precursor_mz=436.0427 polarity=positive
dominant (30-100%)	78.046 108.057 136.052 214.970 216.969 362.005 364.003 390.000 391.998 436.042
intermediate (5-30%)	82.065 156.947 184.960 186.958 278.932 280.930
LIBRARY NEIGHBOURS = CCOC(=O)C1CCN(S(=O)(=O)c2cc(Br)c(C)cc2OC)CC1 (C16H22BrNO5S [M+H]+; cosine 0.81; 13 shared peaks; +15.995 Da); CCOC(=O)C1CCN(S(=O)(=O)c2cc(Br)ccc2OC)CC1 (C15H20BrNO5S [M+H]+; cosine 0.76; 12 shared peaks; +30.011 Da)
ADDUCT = [M+H]+
FORMULA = C16H22BrNO6S
FRAGMENTS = 390.000 C14H17BrNO5S+, 136.052 C8H8O2+, 108.057 C7H8O+
NEUTRAL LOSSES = C2H6O (ethanol) to 390.000
RDBE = 6
SMILES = CCOC(=O)C1CCN(S(=O)(=O)c2cc(OC)c(Br)cc2OC)CC1
INSTRUMENT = Bruker timsTOF Pro 2
COLLISION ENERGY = 20/40/60 eV combined
CCS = 188.7
